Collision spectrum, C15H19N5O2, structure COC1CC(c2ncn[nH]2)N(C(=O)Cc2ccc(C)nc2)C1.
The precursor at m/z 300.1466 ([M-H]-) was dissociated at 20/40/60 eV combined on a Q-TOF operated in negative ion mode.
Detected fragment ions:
[93.0208] 8
[108.0576] 4
[133.0520] 6
[135.0680] 19
[167.0939] 100
[300.1462] 5
CCS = 174.4
